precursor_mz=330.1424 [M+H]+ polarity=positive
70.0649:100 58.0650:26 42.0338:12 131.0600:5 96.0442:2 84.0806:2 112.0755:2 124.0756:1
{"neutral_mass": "329.1351", "formula": "C15H18F3N3O2", "fragments": "70.0649 C4H8N+; 58.0650 C3H8N+; 42.0338 C2H4N+", "rdbe": "7", "smiles": "CN1CC(CN2CC(Oc3ccnc(C(F)(F)F)c3)C2)CC1=O", "instrument": "Orbitrap ID-X", "collision_energy": "60% (normalized)"}
